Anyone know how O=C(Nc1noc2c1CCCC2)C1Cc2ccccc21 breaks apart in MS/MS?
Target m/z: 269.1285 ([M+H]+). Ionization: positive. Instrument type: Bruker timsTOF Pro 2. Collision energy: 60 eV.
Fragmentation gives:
<5%: [130.065]
5-30%: [91.055	102.047	117.058	118.065]
>30%: [77.039	103.055]
Ion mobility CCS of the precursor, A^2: 162.8
